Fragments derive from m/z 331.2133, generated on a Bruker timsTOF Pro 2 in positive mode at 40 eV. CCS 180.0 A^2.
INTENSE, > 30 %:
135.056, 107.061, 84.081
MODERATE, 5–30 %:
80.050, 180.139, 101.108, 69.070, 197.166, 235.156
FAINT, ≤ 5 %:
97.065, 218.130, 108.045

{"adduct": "[M+H]+", "candidate_formulas": "C18H26N4O2 (+1.4 ppm), C13H29F3N4S (-1.5 ppm), C18H34OS2 (+2.8 ppm), C13H27ClN8 (+3.9 ppm), C12H28F2N4O4 (-5.6 ppm); 20 CHNOPSFCl formulas within 10 ppm", "formula": "C18H26N4O2", "smiles": "O=C(NC1CCCN(C(=O)C2CCCC2)C1)c1c[nH]nc1C1CC1"}
